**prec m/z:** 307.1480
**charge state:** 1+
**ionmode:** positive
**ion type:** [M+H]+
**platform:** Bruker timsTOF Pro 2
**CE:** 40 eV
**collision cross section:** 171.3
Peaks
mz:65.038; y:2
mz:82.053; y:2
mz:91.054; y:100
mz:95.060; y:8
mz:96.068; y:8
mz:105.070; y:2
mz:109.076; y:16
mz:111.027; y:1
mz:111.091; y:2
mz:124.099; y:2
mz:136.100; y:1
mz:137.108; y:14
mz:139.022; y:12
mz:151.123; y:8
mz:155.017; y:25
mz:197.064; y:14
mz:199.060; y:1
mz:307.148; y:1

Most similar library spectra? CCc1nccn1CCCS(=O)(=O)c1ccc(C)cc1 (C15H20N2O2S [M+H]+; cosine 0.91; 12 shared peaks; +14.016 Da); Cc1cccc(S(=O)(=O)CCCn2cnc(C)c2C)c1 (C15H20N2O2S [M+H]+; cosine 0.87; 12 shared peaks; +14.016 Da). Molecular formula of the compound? C16H22N2O2S. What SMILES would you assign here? Cc1cccc(S(=O)(=O)CCCn2ccnc2C(C)C)c1.
